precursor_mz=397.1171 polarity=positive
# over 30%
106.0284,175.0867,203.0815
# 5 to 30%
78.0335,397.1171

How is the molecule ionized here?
[M+H]+
Determine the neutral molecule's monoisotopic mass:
396.1102
MolecularFormula:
C19H17ClN6O2
Neutral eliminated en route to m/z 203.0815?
C8H7ClN4
Annotation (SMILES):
O=C(Nc1ccn(-c2ncccc2Cl)n1)C1CCCN1C(=O)c1ccncc1
Which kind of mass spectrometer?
Orbitrap ID-X
Collision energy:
NCE 15/20/60 merged
